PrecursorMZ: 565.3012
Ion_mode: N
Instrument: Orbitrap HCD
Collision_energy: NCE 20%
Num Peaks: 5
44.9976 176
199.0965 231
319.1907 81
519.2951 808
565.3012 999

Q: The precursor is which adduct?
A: [M+HCOO]-
Q: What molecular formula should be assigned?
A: C29H44O8
Q: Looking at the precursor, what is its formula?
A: C30H45O10-
Q: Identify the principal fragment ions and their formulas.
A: 519.2951 C29H43O8-; 319.1907 C19H27O4-; 199.0965 C10H15O4-; 44.9976 CHO2-
Q: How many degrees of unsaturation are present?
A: 8
Q: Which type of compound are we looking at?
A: Prenol lipids / Triterpenoids
Q: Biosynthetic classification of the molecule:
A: Terpenoids / Steroids / Ecdysteroids
Q: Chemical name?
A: Cyasterone
Q: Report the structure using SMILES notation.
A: C1(C)C(=O)OC(C)C1CC(O)C(C)(O)C1CCC2(O)C3=CC(=O)C4CC(O)C(O)CC4(C)C3CCC12C
